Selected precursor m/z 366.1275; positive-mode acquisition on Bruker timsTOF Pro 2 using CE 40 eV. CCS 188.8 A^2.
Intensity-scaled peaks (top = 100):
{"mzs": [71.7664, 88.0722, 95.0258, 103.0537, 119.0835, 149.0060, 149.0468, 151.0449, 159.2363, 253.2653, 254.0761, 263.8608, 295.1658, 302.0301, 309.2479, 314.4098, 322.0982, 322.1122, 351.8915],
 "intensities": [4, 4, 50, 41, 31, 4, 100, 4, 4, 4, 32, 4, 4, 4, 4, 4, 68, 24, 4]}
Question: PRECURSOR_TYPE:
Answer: [M+Na]+
Question: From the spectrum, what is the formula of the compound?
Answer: C17H20F3NO3
Question: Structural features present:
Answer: amide, alcohol, benzene ring, trifluoromethyl
Question: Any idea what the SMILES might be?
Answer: O=C(NCC1(C2(O)CCC2)CC1)c1cccc(OCC(F)(F)F)c1
Question: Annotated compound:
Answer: N-{[1-(1-hydroxycyclobutyl)cyclopropyl]methyl}-3-(2,2,2-trifluoroethoxy)benzamide
